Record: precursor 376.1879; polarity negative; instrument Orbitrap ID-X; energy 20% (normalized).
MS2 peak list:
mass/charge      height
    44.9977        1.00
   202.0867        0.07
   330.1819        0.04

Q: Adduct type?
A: [M+HCOO]-
Q: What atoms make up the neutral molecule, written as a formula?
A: C18H25N3O3
Q: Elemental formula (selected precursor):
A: C19H26N3O5-
Q: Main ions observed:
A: 330.1819 C18H24N3O3-; 202.0867 C12H12NO2-
Q: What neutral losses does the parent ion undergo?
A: CH2O2 (formic acid from the adduct) to 330.1819
Q: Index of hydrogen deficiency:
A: 8
Q: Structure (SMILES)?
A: CCOc1ccc(C2CC2NC(=O)N2CC(=O)N(C)C(C)C2)cc1
Q: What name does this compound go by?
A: N-[(1R,2S)-2-(4-ethoxyphenyl)cyclopropyl]-3,4-dimethyl-5-oxopiperazine-1-carboxamide
